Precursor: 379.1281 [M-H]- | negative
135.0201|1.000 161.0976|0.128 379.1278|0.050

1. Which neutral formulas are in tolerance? C19H19F3N2O3 (+1.6 ppm), C17H24N4O2S2 (+3.4 ppm), C21H26ClFOS (-6.1 ppm); 128 CHNOPSFCl formulas within 10 ppm
2. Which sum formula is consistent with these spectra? C19H19F3N2O3
3. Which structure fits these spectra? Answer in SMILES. O=C(Nc1ccc(OCC(F)(F)F)nc1)C1(c2ccccc2)CCOCC1
4. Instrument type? Bruker timsTOF Pro 2
5. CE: 40 eV
6. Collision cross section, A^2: 191.4
